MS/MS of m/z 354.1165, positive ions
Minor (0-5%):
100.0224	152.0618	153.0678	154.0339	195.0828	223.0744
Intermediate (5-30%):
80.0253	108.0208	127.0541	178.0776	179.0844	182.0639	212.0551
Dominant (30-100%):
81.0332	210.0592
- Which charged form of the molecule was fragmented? [M+H]+
- Which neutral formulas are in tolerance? C14H25Cl2N3OS (-0.9 ppm), C20H19NO3S (+1.9 ppm), C16H15N7OS (+9.5 ppm); 84 CHNOPSFCl formulas within 10 ppm
- Neutral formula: C20H19NO3S
- Connectivity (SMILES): O=C(c1ccc(COc2ccc3ccccc3c2)o1)N1CCSCC1
- Instrument: Bruker timsTOF Pro 2
- CE: 20/40/60 eV combined
- Collision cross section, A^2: 199.0
